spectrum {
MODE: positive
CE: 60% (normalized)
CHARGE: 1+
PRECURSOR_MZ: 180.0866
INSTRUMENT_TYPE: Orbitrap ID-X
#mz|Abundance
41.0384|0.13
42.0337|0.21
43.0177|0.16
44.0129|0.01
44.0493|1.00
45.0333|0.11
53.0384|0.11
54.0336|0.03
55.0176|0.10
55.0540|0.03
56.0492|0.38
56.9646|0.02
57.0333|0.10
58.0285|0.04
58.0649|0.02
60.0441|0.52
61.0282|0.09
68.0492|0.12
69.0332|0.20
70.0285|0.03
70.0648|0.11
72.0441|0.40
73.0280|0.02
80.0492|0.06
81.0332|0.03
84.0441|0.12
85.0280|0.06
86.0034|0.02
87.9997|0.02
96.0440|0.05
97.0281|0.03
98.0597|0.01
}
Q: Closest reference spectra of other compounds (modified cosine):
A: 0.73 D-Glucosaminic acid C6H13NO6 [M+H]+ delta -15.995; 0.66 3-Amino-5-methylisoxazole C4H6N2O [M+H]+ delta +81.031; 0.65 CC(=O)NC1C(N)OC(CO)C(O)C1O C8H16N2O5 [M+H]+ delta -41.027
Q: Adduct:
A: [M+H]+
Q: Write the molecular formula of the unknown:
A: C6H13NO5
Q: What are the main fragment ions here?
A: 72.0441 C3H6NO+, 60.0441 C2H6NO+, 44.0493 C2H6N+
Q: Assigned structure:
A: NC(C=O)C(O)C(O)C(O)CO
Q: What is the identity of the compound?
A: (2R,3R,4S,5R)-2-amino-3,4,5,6-tetrahydroxyhexanal
Q: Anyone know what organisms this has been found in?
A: Escherichia coli
